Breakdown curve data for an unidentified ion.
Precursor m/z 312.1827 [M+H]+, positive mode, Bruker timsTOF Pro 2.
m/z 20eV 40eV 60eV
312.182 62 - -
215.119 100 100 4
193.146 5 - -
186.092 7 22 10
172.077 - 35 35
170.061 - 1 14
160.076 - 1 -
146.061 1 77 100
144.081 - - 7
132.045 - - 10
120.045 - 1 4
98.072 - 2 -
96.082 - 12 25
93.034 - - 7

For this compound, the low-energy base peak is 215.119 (C13H15N2O+) and the high-energy base peak is 146.061 (C9H8NO+).
1. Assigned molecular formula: C17H21N5O
2. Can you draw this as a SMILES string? CCn1ncnc1CN1CCCC(c2nc3ccccc3o2)C1
3. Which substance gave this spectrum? 2-{1-[(1-ethyl-1H-1,2,4-triazol-5-yl)methyl]piperidin-3-yl}-1,3-benzoxazole
